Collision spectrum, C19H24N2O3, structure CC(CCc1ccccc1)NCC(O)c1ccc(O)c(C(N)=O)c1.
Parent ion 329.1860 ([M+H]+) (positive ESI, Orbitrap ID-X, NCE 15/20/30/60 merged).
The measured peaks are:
91.0540 100 C7H7+
100.1117 5 C6H14N+
106.0649 11 C7H8N+
107.0489 5 C7H7O+
134.0598 18 C8H8NO+
162.0547 35 C9H8NO2+
165.0545 7 C9H9O3+
179.0813 13 C9H11N2O2+
207.1125 23 C11H15N2O2+
294.1484 18 C19H20NO2+
311.1748 94 C19H23N2O2+
329.1851 22 C19H25N2O3+
